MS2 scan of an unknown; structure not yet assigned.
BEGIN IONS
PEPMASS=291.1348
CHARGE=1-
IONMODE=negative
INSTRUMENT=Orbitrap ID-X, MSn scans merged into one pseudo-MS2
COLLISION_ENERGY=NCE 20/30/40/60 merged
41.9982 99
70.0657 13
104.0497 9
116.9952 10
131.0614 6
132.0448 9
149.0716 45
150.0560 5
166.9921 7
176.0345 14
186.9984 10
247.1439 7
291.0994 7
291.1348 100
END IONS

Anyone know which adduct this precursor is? [M-H]-
Top-ranked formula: C15H20N2O4
Assigned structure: CC1CC(NC(=O)NCc2cccc(C(=O)O)c2)C(C)O1
